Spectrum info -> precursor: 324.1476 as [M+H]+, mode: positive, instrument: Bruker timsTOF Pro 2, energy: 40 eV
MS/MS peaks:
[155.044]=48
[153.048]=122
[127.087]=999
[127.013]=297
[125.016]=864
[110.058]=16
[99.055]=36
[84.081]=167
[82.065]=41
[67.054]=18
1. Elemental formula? C16H22ClN3O2
2. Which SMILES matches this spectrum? c1(Cl)ccccc1CC(C)C(=O)NC1CCN(C(N)=O)CC1
